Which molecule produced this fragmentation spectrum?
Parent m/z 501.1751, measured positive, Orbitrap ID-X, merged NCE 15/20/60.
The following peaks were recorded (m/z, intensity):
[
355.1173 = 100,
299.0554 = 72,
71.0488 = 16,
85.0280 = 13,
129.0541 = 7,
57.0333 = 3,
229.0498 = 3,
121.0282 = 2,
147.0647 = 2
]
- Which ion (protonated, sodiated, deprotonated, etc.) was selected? [M+H]+
- The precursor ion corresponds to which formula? C26H29O10+
- Parent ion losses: C6H10O4 (an anhydro-deoxyhexose) to 355.1173
- Molecular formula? C26H28O10
- NPClassifier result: Shikimates and Phenylpropanoids / Flavonoids
- Groups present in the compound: phenol; alcohol; glycoside; benzene ring; prenyl
- Write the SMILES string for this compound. CC(C)=CCc1c(O)cc(O)c2c(=O)c(OC3OC(C)C(O)C(O)C3O)c(-c3ccc(O)cc3)oc12
- Name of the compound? Baohuoside II
